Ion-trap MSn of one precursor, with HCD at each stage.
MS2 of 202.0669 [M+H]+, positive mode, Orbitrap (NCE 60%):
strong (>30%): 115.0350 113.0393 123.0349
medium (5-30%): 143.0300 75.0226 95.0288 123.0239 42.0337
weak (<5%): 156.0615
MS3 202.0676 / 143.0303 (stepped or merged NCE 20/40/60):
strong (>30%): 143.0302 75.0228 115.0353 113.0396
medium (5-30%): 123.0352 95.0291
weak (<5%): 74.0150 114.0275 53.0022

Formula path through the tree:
C9H10F2NO2+, minus C2H5NO gives C7H5F2O+
Question: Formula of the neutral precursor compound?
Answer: C9H9F2NO2
Question: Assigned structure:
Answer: c1(F)ccc(C(NC)C(=O)O)c(F)c1
Question: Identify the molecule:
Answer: 2-(2,4-difluorophenyl)-2-(methylamino)acetic acid
